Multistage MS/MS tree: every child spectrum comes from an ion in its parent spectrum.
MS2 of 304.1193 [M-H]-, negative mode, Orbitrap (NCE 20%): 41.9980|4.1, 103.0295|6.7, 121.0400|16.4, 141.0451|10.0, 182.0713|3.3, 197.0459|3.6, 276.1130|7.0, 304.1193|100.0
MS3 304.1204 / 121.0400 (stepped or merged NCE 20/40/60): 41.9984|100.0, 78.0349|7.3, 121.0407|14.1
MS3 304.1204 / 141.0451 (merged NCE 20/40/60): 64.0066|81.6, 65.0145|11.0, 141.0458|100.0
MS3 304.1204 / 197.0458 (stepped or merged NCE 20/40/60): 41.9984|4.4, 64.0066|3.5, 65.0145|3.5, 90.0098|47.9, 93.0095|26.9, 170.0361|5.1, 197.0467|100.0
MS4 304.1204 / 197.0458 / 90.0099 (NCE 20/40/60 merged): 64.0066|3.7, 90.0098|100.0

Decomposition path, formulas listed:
C17H14N5O-, minus C11H9N3 gives C6H5N2O-
C17H14N5O-, minus C8H9N3O gives C9H5N2-
C17H14N5O-, minus C7H9N gives C10H5N4O-
- Elemental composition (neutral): C17H15N5O
- Tentative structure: N(=Cc1nn(-c2ccccc2)cc1C)NC(=O)c1ccncc1
